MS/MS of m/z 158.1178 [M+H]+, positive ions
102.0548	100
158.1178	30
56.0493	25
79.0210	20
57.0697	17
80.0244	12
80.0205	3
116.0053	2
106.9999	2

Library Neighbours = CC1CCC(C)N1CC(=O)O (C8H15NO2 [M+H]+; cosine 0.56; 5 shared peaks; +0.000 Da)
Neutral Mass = 157.1103
Candidate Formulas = C8H15NO2 (+1.6 ppm)
Formula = C8H15NO2
Fragments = 102.0548 C4H8NO2+; 57.0697 C4H9+; 56.0493 C3H6N+
Neutral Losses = C4H8 (butene) to 102.0548
Diagnostic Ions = 57.0697 = butyl cation
Groups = carboxylic acid; tertiary amine
Smiles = CC(C)(C)N1CCC1C(=O)O
Instrument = Orbitrap ID-X
Collision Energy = 20% (normalized)
